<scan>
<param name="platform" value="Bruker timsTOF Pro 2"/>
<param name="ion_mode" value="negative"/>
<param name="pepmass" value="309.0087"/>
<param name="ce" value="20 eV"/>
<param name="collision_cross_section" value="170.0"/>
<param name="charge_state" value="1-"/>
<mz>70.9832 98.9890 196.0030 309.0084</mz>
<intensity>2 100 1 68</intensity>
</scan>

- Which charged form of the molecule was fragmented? [M-H]-
- Mass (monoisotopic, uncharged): 310.0158
- Annotate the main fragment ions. 98.9890 C2HN3S-
- State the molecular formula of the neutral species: C12H8F2N4S2
- Groups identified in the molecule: thioether; benzene ring; thiazole; aryl fluoride
- 2D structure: Fc1cccc(F)c1-c1csc(CSc2nnc[nH]2)n1
